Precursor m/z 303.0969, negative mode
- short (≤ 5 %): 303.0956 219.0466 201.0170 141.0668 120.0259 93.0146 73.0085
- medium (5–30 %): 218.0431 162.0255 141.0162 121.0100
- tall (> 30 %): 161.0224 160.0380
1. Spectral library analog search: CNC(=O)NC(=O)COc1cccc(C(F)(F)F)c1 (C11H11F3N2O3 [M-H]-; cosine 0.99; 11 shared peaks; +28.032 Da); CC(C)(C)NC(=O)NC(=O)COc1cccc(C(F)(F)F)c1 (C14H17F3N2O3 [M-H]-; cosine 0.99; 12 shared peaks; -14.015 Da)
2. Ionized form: [M-H]-
3. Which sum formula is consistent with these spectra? C13H15F3N2O3
4. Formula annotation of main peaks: 218.0431 C9H7F3NO2-; 161.0224 C7H4F3O-; 141.0162 C7H3F2O-; 121.0100 C7H2FO-
5. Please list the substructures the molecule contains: amide, imide, urea, benzene ring, trifluoromethyl
6. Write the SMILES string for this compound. c1(OCC(=O)NC(=O)NCCC)cccc(C(F)(F)F)c1
7. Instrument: Bruker timsTOF Pro 2
8. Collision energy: 20/40/60 eV combined
9. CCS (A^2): 170.5
